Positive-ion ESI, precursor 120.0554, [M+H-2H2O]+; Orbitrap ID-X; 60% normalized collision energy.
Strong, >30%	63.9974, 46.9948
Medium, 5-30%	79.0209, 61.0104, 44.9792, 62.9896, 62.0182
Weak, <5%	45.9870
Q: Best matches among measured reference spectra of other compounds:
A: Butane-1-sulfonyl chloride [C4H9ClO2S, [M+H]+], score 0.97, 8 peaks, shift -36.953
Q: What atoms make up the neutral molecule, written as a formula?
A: C6H9N3O2
Q: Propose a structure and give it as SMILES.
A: CCn1nc(C)c(C(=O)O)n1
